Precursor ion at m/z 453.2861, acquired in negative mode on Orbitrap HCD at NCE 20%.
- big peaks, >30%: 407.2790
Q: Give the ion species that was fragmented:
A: [M+HCOO]-
Q: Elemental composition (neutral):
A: C24H40O5
Q: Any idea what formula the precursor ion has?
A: C25H41O7-
Q: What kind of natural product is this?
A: Terpenoids; Steroids; Cholane steroids
Q: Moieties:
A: carboxylic acid; alcohol; steroid-type tetracycle
Q: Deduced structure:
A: CC(CCC(=O)O)C1CCC2C3C(O)CC4CC(O)CCC4(C)C3CC(O)C12C
Q: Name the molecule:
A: cholic acid
Q: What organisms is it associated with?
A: Homo sapiens, Caenorhabditis elegans
